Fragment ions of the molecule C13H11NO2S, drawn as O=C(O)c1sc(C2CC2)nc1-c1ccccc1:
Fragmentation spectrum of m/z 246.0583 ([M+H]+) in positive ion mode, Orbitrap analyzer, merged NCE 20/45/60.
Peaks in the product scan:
# intense [above 30% of base peak]
133.0103, 246.0579
# moderate [5-30%]
89.0382, 91.0539, 200.0525, 228.0475
# faint [below 5%]
44.9792, 97.0103, 123.0259, 129.0331, 134.0181
